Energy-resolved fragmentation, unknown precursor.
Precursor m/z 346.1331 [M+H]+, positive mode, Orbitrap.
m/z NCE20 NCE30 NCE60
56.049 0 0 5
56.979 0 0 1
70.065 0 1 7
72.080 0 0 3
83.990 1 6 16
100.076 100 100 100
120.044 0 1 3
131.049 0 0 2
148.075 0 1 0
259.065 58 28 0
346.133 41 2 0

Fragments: 259.065 C12H11N4OS+; 100.076 C5H10NO+
Formula: C16H19N5O2S
Smiles: CCOc1ccccc1-c1nn2c(CN3CCOCC3)nnc2s1
